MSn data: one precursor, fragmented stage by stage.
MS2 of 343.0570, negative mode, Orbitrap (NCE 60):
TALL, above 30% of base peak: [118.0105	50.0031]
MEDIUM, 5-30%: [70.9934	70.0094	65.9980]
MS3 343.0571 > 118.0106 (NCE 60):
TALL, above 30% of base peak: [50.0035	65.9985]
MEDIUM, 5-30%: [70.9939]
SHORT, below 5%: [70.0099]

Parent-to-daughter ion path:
C14H13F2N2O4S- -(C10H11NO3S)-> C4H2F2NO-
Adduct	[M-H]-
Formula	C14H14F2N2O4S
Smiles	O=S(=O)(NCc1cc(C(F)F)on1)c1ccc2c(c1)CCCO2
